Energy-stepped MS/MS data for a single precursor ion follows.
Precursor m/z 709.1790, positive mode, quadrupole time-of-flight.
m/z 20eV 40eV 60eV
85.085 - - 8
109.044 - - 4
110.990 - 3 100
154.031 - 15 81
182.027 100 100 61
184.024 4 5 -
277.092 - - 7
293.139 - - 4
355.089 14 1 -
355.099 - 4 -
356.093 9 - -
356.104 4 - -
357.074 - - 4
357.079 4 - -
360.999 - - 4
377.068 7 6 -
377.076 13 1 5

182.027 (C8H8NO2S+) rules the low-energy spectrum, and 110.990 (C5H3OS+) rules the high-energy one.
What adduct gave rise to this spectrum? [2M+H]+. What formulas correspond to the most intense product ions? 182.027 C8H8NO2S+; 110.990 C5H3OS+. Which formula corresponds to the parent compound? C16H16F2N2O3S. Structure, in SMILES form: CN(CC(=O)NCc1cccc(OC(F)F)c1)C(=O)c1cccs1.
